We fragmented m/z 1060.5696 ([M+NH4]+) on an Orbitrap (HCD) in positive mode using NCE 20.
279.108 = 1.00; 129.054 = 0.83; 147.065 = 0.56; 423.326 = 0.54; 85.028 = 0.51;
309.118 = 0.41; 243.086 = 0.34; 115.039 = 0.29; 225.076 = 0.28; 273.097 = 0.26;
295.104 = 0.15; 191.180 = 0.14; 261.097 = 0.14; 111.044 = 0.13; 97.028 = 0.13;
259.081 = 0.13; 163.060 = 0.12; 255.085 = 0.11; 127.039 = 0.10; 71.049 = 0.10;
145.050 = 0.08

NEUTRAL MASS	1042.5349
FORMULA	C52H82O21
CLASS	Lipids and lipid-like molecules > Prenol lipids > Terpene glycosides
NP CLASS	Terpenoids / Triterpenoids / Oleanane triterpenoids
SMILES	C=C1CCC2(C(=O)OC3OC(CO)C(O)C(O)C3O)CCC3(C)C(=CCC4C5(C)CCC(OC6OC(CO)C(OC7OC(C)C(O)C(O)C7O)C(OC7OCC(O)C(O)C7O)C6O)C(C)(C)C5CCC43C)C2C1
